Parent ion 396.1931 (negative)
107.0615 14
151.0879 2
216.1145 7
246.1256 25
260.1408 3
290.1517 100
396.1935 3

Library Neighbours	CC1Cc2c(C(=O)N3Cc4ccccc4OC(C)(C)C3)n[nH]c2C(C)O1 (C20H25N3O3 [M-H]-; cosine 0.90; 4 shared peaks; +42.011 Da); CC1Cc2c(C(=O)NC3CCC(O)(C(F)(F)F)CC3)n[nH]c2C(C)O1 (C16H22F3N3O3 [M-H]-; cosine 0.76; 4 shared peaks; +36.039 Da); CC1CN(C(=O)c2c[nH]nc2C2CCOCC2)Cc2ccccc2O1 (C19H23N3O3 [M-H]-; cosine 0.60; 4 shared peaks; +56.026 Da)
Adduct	[M-H]-
Formula	C22H27N3O4
Precursor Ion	C22H26N3O4-
Fragments	290.1517 C15H20N3O3-; 246.1256 C13H16N3O2-; 107.0615 C6H7N2-
Smiles	CC1Cc2c(C(=O)N3Cc4ccccc4OC4(CCOCC4)C3)n[nH]c2C(C)O1
Instrument	Bruker timsTOF Pro 2
Collision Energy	stepped 20/40/60 eV
Ccs	198.1
